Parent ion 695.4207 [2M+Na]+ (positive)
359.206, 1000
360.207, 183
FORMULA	C17H28N4O3
PRECURSOR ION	C34H56N8NaO6+
INSTRUMENT	Bruker timsTOF Pro 2
COLLISION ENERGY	60 eV
CCS	260.9
